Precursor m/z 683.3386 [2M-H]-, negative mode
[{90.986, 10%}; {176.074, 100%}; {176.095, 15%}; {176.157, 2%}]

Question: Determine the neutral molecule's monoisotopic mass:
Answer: 342.1726
Question: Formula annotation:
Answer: C15H26N4O3S
Question: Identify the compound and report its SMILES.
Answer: CC(C)c1nn(C)cc1NC(=O)N1CCC(C)(C)S(=O)(=O)CC1
Question: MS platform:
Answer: Bruker timsTOF Pro 2
Question: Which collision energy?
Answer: 60 eV
Question: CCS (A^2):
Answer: 255.6
